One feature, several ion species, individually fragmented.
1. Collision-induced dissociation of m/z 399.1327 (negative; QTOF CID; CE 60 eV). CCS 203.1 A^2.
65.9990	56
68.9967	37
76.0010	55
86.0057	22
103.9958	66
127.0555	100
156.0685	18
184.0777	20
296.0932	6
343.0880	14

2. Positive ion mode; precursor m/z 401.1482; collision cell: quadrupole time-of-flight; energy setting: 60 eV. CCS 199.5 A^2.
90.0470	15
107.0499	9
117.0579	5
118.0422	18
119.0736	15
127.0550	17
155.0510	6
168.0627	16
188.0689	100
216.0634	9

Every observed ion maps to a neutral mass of 400.1400 from 399.1327 as [M-H]-; 400.1409 from 401.1482 as [M+H]+.
{"formula": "C22H19F3N2O2", "fragments": "from the [M-H]- precursor, 156.0685 C10H8N2-, 127.0555 C10H7-, 103.9958 C3F2NO-, 76.0010 C2F2N-, 68.9967 CF3-", "smiles": "CN(Cc1ccc(C(=O)NCC(F)(F)F)cc1)C(=O)c1ccc2ccccc2c1", "name": "N-methyl-N-({4-[(2,2,2-trifluoroethyl)carbamoyl]phenyl}methyl)naphthalene-2-carboxamide"}
